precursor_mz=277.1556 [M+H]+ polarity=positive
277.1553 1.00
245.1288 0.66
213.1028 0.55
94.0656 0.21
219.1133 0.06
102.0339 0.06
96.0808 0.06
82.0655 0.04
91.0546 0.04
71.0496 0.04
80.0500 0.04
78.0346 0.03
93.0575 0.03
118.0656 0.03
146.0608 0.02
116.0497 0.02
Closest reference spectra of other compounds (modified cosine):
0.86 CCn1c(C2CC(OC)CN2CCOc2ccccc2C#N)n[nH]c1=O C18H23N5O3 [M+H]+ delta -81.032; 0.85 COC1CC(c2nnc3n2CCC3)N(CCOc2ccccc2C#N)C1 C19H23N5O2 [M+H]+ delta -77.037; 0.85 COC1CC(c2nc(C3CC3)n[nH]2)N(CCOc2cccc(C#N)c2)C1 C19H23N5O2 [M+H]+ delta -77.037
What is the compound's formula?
C15H20N2O3
Composition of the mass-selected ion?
C15H21N2O3+
Fragment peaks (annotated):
245.1288 C14H17N2O2+, 219.1133 C12H15N2O2+, 213.1028 C13H13N2O+, 102.0339 C7H4N+, 96.0808 C6H10N+, 94.0656 C6H8N+, 91.0546 C7H7+, 82.0655 C5H8N+
2D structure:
COC1CN(CCOc2cccc(C#N)c2)CC1OC
Instrument:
Bruker timsTOF Pro 2
CE:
stepped 20/40/60 eV
CCS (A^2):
168.7
